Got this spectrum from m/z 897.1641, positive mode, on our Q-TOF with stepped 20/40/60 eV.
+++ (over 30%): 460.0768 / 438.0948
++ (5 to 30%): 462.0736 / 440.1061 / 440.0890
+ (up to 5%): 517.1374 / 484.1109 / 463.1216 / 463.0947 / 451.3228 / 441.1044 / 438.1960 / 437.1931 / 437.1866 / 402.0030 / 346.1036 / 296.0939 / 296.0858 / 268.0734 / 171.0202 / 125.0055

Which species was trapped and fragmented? [2M+Na]+. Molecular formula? C21H21ClFNO4S. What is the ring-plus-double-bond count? 11. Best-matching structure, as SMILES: c1(F)cc(C2CC2NC(=O)C2(S(=O)(=O)c3ccccc3)CCOCC2)ccc1Cl. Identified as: 4-(benzenesulfonyl)-N-[(1R,2S)-2-(4-chloro-3-fluorophenyl)cyclopropyl]oxane-4-carboxamide.
